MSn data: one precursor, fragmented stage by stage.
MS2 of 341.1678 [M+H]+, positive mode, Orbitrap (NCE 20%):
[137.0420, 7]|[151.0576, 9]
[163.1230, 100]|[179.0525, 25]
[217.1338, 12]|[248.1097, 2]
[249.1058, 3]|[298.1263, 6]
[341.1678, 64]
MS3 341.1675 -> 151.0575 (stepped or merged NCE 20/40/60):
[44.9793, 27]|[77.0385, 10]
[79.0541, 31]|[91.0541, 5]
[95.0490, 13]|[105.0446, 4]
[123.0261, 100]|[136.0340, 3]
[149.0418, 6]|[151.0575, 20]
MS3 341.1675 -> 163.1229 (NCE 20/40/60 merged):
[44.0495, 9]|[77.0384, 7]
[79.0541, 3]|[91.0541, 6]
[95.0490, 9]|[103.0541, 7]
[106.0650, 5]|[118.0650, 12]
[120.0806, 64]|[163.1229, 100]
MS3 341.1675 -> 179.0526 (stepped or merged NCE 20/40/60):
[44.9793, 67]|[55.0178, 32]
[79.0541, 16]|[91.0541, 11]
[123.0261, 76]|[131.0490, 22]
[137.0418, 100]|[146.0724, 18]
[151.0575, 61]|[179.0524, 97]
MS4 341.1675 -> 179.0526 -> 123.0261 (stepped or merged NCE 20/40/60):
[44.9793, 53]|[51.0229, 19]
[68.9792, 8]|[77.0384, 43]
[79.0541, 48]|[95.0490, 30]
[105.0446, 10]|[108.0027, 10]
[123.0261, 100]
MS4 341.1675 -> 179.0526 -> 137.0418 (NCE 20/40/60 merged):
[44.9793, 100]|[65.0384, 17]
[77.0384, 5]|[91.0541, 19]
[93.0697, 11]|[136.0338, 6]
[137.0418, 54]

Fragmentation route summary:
C20H25N2OS+ -(C11H14N2O)-> C9H11S+
C20H25N2OS+ -(C10H10OS)-> C10H15N2+
C20H25N2OS+ -(C10H14N2)-> C10H11OS+ -(C3H4O)-> C7H7S+
C20H25N2OS+ -(C10H14N2)-> C10H11OS+ -(C2H2O)-> C8H9S+
1. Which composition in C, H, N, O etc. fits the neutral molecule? C20H24N2OS
2. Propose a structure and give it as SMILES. c1cc(SCCC(=O)N2CCN(c3ccccc3)CC2)ccc1C
